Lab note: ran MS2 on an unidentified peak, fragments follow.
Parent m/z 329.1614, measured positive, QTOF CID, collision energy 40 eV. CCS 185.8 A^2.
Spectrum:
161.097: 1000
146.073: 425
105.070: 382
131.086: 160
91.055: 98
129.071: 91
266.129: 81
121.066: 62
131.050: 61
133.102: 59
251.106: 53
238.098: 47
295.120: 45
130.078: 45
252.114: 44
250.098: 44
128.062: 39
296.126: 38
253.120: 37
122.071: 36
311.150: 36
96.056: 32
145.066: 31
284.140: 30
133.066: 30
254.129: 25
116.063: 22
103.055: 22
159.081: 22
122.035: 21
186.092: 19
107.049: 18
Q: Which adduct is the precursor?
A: [M+H]+
Q: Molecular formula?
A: C17H20N4O3
Q: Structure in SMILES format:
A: n1c(NC(=O)C2(c3ccc(C)c(OC)c3)CC2)ccn1CC(N)=O
